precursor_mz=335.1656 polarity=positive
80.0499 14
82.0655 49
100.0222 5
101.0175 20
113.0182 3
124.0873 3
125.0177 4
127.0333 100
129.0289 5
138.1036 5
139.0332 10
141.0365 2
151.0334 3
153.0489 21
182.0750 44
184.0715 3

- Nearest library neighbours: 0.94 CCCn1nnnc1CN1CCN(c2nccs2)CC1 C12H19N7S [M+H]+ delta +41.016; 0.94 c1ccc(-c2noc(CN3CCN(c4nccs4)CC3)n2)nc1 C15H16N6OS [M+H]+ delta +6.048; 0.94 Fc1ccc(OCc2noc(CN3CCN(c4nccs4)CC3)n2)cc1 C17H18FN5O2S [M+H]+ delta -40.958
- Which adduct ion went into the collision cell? [M+H]+
- Which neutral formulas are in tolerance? C15H22N6OS (+2.2 ppm), C14H24ClFN4O2 (+3.4 ppm), C20H24F2S (+4.9 ppm), C19H26O3S (-5.8 ppm); 43 CHNOPSFCl formulas within 10 ppm
- Molecular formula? C15H22N6OS
- Write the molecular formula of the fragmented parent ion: C15H23N6OS+
- What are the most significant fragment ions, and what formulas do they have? 182.0750 C8H12N3S+, 153.0489 C7H9N2S+, 139.0332 C6H7N2S+, 138.1036 C7H12N3+, 127.0333 C5H7N2S+, 101.0175 C3H5N2S+, 82.0655 C5H8N+, 80.0499 C5H6N+
- Any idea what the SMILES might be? Cc1nn(C)c(C)c1NC(=O)CN1CCN(c2nccs2)CC1
- MS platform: Bruker timsTOF Pro 2
- Collision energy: 40 eV
- Collision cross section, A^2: 183.9
